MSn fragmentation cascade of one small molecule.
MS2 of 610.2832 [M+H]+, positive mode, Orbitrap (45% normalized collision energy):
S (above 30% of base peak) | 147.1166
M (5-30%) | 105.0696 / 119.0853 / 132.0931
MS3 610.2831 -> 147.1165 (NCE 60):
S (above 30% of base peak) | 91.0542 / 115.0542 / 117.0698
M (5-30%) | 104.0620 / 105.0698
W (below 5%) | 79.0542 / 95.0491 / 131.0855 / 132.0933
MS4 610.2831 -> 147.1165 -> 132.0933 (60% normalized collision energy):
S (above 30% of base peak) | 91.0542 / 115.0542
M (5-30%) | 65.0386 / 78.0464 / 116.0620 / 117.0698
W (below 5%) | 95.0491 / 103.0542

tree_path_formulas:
C35H40N5O3S+ -(C24H25N5O3S)-> C11H15+ -(CH3)-> C10H12+
FORMULA: C35H39N5O3S
SMILES: CCn1c(CCCc2ccc(-c3ccc(NS(=O)(=O)c4ccccc4)cn3)cc2)nn(Cc2ccc(C(C)(C)C)cc2)c1=O
